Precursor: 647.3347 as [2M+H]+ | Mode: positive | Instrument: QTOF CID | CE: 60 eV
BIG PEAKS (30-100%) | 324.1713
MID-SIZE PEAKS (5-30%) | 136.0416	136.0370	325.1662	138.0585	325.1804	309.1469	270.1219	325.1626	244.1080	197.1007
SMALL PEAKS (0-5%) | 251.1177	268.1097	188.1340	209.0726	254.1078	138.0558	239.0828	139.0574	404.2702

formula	C19H21N3O2
fragments	324.1713 C19H22N3O2+; 270.1219 C15H16N3O2+; 244.1080 C13H14N3O2+
smiles	Cn1cc(C(=O)N2CCN(CC3CC3)c3ccccc32)ccc1=O
name	5-[4-(cyclopropylmethyl)-1,2,3,4-tetrahydroquinoxaline-1-carbonyl]-1-methyl-1,2-dihydropyridin-2-one
